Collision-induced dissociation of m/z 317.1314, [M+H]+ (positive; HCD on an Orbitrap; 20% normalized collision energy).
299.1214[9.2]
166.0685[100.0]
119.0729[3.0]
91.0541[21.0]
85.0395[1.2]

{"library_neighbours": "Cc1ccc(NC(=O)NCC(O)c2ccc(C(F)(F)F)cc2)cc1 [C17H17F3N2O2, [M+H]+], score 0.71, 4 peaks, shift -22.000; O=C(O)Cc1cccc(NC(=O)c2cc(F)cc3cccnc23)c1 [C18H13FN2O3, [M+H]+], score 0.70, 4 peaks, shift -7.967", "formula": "C17H20N2O2S", "fragments": "299.1214 C17H19N2OS+; 166.0685 C9H12NS+; 91.0541 C7H7+", "smiles": "CSc1ccc(C(O)CNC(=O)NCc2ccccc2)cc1"}
